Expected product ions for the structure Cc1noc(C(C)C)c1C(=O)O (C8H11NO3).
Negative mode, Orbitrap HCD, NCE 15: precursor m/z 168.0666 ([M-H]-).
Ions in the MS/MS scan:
strong (>30%): 83.0498 124.0764 168.0662
medium (5-30%): 41.0028 54.0344 57.0341 72.9926 73.0290 109.0529
weak (<5%): 65.9981 96.0815 106.0658
